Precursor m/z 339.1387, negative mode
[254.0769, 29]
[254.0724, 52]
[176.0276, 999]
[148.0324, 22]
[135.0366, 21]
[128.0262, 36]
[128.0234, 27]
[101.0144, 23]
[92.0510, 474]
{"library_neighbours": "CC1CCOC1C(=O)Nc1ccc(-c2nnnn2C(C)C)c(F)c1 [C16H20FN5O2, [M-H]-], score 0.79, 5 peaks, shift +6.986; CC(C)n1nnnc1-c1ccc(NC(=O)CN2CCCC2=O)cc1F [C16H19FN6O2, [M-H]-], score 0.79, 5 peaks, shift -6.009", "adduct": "[M-H]-", "formula": "C17H17FN6O", "fragments": "92.0510 C6H6N-", "rdbe": "12", "smiles": "CC(C)n1nnnc1-c1ccc(NC(=O)Cc2cccnc2)cc1F", "name": "N-{3-fluoro-4-[1-(propan-2-yl)-1H-1,2,3,4-tetrazol-5-yl]phenyl}-2-(pyridin-3-yl)acetamide", "instrument": "Bruker timsTOF Pro 2", "collision_energy": "40 eV", "ccs": "186.9"}
